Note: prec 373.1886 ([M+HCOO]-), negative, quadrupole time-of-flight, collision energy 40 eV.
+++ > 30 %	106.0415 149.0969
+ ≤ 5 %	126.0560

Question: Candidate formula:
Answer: C18H24N4O2
Question: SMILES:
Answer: CCCOc1cccc(CC(=O)NC2CCc3nnn(C)c3C2)c1
